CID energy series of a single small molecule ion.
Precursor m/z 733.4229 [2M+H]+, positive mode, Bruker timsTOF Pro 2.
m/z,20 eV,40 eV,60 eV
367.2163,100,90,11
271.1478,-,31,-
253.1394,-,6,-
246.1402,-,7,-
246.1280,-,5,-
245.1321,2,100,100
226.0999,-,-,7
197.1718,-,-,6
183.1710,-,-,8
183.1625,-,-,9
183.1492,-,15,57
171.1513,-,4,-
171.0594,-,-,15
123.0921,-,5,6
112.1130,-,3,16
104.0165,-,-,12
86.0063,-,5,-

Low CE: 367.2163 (C18H31N4O2S+) most intense. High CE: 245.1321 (C11H21N2O2S+) most intense.
Which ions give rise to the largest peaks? 367.2163 C18H31N4O2S+; 245.1321 C11H21N2O2S+; 183.1492 C10H19N2O+; 112.1130 C7H14N+; 104.0165 C3H6NOS+. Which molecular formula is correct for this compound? C18H30N4O2S. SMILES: CCn1cc(C2CS(=O)CCN2CC(=O)N2C(C)CCCC2C)cn1. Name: 4-[2-(2,6-dimethylpiperidin-1-yl)-2-oxoethyl]-3-(1-ethyl-1H-pyrazol-4-yl)-1lambda4-thiomorpholin-1-one.
